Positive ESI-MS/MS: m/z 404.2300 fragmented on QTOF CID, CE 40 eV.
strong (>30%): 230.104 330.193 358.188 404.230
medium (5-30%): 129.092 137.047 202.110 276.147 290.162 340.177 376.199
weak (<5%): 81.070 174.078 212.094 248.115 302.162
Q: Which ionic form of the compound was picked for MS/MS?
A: [M+H]+
Q: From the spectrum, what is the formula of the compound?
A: C20H29N5O4
Q: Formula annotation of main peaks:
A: 376.199 C18H26N5O4+, 358.188 C18H24N5O3+, 330.193 C17H24N5O2+, 290.162 C14H20N5O2+, 276.147 C13H18N5O2+, 230.104 C11H12N5O+, 202.110 C10H12N5+, 129.092 C7H13O2+
Q: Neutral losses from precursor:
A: C2H4 (ethylene) to 376.199; C2H6O (ethanol) to 358.188
Q: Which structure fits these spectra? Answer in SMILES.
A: CCOC(=O)C1CCCN(c2ncnc3c2ncn3CC(CO)C2CCOC2)C1
Q: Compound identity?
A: ethyl 1-{9-[3-hydroxy-2-(oxolan-3-yl)propyl]-9H-purin-6-yl}piperidine-3-carboxylate
